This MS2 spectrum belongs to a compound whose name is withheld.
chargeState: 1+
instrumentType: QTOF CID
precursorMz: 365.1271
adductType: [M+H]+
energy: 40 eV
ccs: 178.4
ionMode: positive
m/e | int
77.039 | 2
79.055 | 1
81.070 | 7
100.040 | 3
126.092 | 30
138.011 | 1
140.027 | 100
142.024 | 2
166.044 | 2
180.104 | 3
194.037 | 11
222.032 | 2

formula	C18H21ClN2O4
smiles	O=C(O)C1CCC(NC(=O)C2CC(=O)N(c3ccccc3Cl)C2)CC1
